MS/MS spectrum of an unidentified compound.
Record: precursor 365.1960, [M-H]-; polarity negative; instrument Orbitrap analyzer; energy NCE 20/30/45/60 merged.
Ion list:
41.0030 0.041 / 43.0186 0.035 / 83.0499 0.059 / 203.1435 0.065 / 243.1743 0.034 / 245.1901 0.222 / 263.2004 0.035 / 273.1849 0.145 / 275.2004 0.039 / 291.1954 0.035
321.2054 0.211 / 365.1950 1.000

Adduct [M-H]- -> M = 365.1960 + 1.0073 = 366.2033 Da
Within 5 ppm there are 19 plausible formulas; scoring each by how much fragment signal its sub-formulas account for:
C14H31N4O5P +0.2 ppm, 93%
C15H31ClN4O4 -0.3 ppm, 93%
C20H30O6 -2.6 ppm, 100%
Top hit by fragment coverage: C20H30O6 [-2.6 ppm, RDBE 6]
Annotated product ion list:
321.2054 C19H29O4-, loss of carbon dioxide (CO2)
273.1849 C18H25O2-, loss of C2H4O4
245.1901 C17H25O-, loss of C3H4O5
203.1435 C14H19O-, loss of C6H10O5
83.0499 C5H7O-, loss of C15H22O5
Best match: challenge-230 (C20H30O6), SMILES CC1CCC2(C)C(CC(O)C(O)C23CO3)C1(C)CCC1=CC(O)OC1=O
To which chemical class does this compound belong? Dihydrofurans / Furanones
